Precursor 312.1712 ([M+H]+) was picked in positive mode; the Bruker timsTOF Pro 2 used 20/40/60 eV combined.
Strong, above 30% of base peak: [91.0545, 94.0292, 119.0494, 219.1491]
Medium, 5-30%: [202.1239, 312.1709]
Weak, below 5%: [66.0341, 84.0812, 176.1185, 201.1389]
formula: C18H21N3O2
smiles: Cc1ccc(C(=O)N2CCC(NC(=O)c3cc[nH]c3)CC2)cc1
